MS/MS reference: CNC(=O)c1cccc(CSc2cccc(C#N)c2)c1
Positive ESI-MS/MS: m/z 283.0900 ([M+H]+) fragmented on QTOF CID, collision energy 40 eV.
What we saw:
**big peaks, over 30%** 90.0471, 118.0417
**mid-size peaks, 5 to 30%** 149.0839, 89.0392, 92.0624, 224.0532, 252.0481, 148.0755
**small peaks, up to 5%** 191.0727, 131.0734
